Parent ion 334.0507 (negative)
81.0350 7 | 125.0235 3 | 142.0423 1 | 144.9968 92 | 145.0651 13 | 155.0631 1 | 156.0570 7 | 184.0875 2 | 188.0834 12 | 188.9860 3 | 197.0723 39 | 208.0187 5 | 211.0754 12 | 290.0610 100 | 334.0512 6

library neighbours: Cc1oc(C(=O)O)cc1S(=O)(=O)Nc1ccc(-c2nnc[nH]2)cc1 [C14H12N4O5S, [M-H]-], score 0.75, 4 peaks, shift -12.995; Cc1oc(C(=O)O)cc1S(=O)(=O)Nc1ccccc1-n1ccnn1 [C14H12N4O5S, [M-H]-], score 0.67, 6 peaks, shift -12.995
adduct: [M-H]-
neutral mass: 335.0576
formula: C14H13N3O5S
precursor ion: C14H12N3O5S-
rdbe: 10
smiles: c1(S(=O)(=O)Nc2cc(C#N)ccc2NC)cc(C(=O)O)oc1C
instrument: Bruker timsTOF Pro 2
collision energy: 20 eV
ccs: 173.4
